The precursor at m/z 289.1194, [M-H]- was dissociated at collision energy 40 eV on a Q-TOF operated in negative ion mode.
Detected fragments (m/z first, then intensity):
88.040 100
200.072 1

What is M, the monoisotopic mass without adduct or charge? 290.1267. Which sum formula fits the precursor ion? C15H17N2O4-. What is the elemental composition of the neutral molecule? C15H18N2O4. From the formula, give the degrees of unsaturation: 8. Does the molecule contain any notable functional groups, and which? carboxylic acid; amide; lactam; benzene ring. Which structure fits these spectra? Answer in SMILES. c1(CC(=O)NC(C)C(=O)O)ccc(N2CCCC2=O)cc1.
